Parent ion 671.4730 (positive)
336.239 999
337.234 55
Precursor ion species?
[2M+H]+
Which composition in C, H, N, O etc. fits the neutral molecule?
C17H29N5O2
Q: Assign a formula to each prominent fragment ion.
336.239 C17H30N5O2+
MS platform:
Bruker timsTOF Pro 2
Collision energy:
20 eV
